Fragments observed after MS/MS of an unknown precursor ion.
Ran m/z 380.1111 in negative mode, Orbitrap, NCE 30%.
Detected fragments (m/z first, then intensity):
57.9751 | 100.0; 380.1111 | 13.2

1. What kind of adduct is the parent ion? [M-H]-
2. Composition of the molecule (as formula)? C17H23N3O3S2
3. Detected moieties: sulfonamide, benzene ring
4. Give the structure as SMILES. CC1(C)Cc2cc(S(=O)(=O)NCc3nnc(C(C)(C)C)s3)ccc2O1
